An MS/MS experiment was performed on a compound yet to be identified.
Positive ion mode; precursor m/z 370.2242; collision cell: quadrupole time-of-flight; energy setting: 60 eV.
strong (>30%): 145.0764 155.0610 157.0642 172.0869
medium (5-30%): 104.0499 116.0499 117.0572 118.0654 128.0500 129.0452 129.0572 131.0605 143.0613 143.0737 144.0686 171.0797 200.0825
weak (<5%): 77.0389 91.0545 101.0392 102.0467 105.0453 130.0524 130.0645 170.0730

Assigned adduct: [M+H]+. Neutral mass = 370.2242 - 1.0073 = 369.2169 Da.
Elemental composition C20H27N5O2 (+1.2 ppm, RDBE 10), picked from 34 formulas within 10 ppm.
With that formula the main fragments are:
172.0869 C10H10N3+, loss of C10H18N2O2
171.0797 C12H11O+, loss of C8H17N5O
157.0642 C11H9O+, loss of C9H19N5O
155.0610 C10H7N2+, loss of C10H21N3O2
145.0764 C9H9N2+, loss of C11H19N3O2
128.0500 C9H6N+, loss of C11H22N4O2
104.0499 C7H6N+, loss of C13H22N4O2
Structural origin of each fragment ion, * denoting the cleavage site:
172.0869 *c1cccc(Nc2cnn(C)c2)c1
Assigned: 1-methyl-N-{3-[(2R,3R)-2-methyl-3-(morpholin-4-yl)pyrrolidine-1-carbonyl]phenyl}-1H-pyrazol-4-amine / C20H27N5O2 / c1(Nc2cccc(C(=O)N3CCC(N4CCOCC4)C3C)c2)cnn(C)c1
